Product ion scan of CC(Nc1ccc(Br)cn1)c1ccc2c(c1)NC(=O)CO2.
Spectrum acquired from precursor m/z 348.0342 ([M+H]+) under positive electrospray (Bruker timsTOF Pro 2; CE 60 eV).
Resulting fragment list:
M/Z	RelativeIntensity [%]	assignment
91.0542	100	C7H7+
119.0495	57	C8H7O+
148.0762	40	C9H10NO+
176.0707	24	C10H10NO2+
120.0812	23	C8H10N+
103.0544	22	C8H7+
106.0651	18	C7H8N+
94.0528	11	C5H6N2+
CCS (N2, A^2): 174.3
